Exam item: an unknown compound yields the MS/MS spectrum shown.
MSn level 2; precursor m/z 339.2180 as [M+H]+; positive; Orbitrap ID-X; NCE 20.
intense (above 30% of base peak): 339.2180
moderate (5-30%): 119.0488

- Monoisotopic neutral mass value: 338.2107
- Determine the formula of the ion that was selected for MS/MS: C20H27N4O+
- Determine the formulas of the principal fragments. 119.0488 C8H7O+
- State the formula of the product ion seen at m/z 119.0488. C8H7O+
- m/z 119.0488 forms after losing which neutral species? C12H20N4
- Elemental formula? C20H26N4O
- Calc. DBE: 10
- Structural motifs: amide, benzene ring, piperidine, pyrimidine
- Suggested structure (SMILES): Cc1ccccc1C(=O)NC1CCN(c2ccnc(C(C)C)n2)CC1
- Can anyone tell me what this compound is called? 2-methyl-N-{1-[2-(propan-2-yl)pyrimidin-4-yl]piperidin-4-yl}benzamide
